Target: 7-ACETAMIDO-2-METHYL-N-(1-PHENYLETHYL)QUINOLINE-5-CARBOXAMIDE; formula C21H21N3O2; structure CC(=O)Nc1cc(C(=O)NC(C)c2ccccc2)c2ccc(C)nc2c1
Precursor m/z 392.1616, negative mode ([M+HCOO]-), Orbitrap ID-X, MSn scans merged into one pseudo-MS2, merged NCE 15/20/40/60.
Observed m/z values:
medium (5-30%): 44.9977, 199.0870 [C12H11N2O-], 304.1451 [C19H18N3O-]. tall (30-100%): 157.0763, 346.1558 [C21H20N3O2-].
